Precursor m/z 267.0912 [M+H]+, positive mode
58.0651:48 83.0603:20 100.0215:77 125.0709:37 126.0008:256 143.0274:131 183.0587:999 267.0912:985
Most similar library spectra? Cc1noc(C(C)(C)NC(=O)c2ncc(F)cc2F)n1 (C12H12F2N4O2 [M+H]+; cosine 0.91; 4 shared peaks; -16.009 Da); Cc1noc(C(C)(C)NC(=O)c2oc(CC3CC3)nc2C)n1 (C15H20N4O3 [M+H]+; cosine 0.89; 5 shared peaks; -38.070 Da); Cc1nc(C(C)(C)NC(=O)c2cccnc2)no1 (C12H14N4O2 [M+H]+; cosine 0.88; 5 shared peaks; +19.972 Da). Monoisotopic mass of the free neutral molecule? 266.0837. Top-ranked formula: C11H14N4O2S. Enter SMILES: Cc1nc(C(C)(C)NC(=O)c2scnc2C)no1. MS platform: Orbitrap ID-X. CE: NCE 20%.
